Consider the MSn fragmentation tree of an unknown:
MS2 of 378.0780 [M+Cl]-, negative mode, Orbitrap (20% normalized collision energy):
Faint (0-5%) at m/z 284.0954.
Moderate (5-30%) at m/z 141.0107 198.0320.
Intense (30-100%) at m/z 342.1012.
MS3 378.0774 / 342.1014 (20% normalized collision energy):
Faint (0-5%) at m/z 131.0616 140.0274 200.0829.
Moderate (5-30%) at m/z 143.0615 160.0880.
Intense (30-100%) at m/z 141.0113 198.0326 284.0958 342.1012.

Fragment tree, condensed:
C18H18Cl2N3O2-, minus ClH gives C18H17ClN3O2-
Formula	C18H18ClN3O2
Smiles	Cc1cc(Cl)ccc1OCC(=O)NCCc1nc2ccccc2[nH]1
